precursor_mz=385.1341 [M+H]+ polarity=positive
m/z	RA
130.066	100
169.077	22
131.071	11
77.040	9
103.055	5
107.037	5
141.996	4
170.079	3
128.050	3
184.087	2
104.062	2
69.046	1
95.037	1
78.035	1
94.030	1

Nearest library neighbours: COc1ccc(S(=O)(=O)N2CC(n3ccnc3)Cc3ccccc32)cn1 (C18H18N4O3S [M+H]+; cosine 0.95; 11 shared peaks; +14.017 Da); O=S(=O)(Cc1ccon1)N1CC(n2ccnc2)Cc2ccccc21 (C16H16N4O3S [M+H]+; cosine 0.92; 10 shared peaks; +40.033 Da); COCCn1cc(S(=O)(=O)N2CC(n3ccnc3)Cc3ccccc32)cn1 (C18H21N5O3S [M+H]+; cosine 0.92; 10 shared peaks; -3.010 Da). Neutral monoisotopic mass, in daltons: 384.1256. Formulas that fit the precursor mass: C19H20N4O3S (+3.2 ppm), C21H21ClN2O3 (+7.2 ppm), C20H21N2O4P (+7.6 ppm), C15H22F2O9 (+9.5 ppm); 133 CHNOPSFCl formulas within 10 ppm. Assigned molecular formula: C19H20N4O3S. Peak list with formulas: 169.077 C11H9N2+, 141.996 C5H4NO2S+, 130.066 C9H8N+, 103.055 C8H7+, 77.040 C6H5+. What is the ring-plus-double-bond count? 12. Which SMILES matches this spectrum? CCOc1ccc(S(=O)(=O)N2CC(n3ccnc3)Cc3ccccc32)cn1. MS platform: Bruker timsTOF Pro 2. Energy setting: 60 eV. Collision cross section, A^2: 189.5.
